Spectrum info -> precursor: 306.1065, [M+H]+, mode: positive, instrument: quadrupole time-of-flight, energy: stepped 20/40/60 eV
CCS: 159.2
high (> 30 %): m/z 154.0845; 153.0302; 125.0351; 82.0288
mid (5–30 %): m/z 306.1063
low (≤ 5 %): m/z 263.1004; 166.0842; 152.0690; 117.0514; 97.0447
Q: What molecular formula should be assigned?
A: C12H14F3N3O3
Q: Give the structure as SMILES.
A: O=c1ccn(CC(=O)N2CCCC(C(F)(F)F)C2)c(=O)[nH]1
